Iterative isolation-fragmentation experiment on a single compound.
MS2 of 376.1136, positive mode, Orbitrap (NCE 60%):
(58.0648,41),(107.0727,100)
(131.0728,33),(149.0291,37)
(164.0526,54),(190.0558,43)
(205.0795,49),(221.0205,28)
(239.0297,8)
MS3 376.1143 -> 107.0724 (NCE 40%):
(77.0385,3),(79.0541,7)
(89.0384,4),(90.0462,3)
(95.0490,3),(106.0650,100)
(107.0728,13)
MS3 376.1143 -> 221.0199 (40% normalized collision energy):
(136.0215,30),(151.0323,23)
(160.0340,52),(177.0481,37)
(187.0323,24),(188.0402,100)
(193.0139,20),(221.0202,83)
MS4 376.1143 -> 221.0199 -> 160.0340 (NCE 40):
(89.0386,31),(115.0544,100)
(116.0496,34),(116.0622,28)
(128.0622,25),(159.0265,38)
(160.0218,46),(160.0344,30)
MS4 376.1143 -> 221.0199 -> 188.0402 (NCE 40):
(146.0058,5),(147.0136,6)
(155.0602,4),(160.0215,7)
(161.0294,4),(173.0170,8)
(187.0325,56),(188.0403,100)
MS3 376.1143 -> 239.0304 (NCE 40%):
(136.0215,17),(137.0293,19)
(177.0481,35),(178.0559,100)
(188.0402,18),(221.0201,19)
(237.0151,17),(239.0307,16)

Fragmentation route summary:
C18H22N3O2S2+ -(C11H13N2O2S2)-> C7H9N+
C18H22N3O2S2+ -(C8H13NO2)-> C10H9N2S2+ -(HS)-> C10H8N2S+
C18H22N3O2S2+ -(C8H11NO)-> C10H11N2OS2+
Question: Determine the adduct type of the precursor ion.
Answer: [M+H]+
Question: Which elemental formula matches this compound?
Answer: C18H21N3O2S2
Question: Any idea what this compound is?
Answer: 4-(3,4-DIMETHYL-1H-PYRAZOL-5-YL)-2,5-DIMETHYL-N-(3-METHYLPHENYL)THIOPHENE-3-SULFONAMIDE
Question: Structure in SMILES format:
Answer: Cc1cccc(NS(=O)(=O)c2c(C)sc(C)c2-c2n[nH]c(C)c2C)c1
